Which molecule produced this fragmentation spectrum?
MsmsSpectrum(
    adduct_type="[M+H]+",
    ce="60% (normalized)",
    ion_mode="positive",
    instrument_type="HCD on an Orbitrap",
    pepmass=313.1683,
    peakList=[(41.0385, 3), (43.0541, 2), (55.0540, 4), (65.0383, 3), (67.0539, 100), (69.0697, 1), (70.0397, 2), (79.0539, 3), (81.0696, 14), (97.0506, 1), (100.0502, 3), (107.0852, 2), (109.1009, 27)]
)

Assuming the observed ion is [M+H]+, M is 313.1683 - 1.0073 = 312.1610 Da.
Formula: C14H24N4O2S, -3.1 ppm, RDBE 5 (one of 15 candidates at 5 ppm).
Going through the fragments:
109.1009 C8H13+, loss of C6H12N4O2S
81.0696 C6H9+, loss of C8H16N4O2S
67.0539 C5H7+, loss of C9H18N4O2S
55.0540 C4H7+, loss of C10H18N4O2S
Fragmentation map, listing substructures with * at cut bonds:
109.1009 *CC12CCC(CC1)C2
So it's CC(C)n1ncnc1CNS(=O)(=O)CC12CCC(CC1)C2, which fits C14H24N4O2S.
